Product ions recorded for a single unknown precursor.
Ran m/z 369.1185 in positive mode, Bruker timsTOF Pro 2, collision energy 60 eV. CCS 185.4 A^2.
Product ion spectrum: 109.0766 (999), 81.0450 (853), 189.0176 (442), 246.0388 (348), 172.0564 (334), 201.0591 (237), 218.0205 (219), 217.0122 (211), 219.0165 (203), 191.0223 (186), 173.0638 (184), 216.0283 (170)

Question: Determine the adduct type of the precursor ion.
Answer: [M+H]+
Question: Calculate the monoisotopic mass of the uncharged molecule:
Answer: 368.1107
Question: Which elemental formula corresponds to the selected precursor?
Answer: C19H18FN4OS+
Question: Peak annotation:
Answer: 109.0766 C6H9N2+, 81.0450 C4H5N2+
Question: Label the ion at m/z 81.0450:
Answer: C4H5N2+
Question: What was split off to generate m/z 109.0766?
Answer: C13H9FN2OS
Question: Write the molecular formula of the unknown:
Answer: C19H17FN4OS
Question: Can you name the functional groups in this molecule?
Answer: benzene ring, thiophene, pyrazole, pyrimidine, aryl fluoride
Question: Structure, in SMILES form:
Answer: c1(Cc2ccn(CC)n2)nc2sc(C)c(-c3ccc(F)cc3)c2c(=O)[nH]1
Question: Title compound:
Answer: 2-[(1-ethyl-1H-pyrazol-3-yl)methyl]-5-(4-fluorophenyl)-6-methyl-3H,4H-thieno[2,3-d]pyrimidin-4-one
